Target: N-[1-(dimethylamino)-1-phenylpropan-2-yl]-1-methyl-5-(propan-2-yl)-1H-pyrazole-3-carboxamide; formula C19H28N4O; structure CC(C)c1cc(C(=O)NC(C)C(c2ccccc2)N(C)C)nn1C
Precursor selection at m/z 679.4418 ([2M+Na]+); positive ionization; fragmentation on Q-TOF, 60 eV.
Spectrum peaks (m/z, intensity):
146.0812, 5 | 162.1294, 7 | 202.0971, 3 | 280.1455, 3 | 306.1575, 76 | 351.2154, 100
